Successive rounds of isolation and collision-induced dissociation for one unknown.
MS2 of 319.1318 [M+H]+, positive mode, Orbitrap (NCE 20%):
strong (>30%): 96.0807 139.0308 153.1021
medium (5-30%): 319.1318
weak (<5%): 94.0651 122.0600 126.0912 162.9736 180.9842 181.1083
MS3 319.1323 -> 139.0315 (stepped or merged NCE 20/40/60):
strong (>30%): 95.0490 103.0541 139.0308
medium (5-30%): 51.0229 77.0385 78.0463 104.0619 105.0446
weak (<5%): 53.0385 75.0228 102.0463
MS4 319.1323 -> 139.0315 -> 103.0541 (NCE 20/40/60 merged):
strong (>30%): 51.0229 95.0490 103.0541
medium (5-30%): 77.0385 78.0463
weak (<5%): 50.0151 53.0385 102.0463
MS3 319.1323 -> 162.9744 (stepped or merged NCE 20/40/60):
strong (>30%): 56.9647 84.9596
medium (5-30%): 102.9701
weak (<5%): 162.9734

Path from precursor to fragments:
C16H20ClN4O+ -(C8H12N4O)-> C8H8Cl+ -(ClH)-> C8H7+
Which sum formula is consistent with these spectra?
C16H19ClN4O
Structure, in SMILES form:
CC(c1ccc(Cl)cc1)N(C)C(=O)C1CCc2n[nH]nc2C1
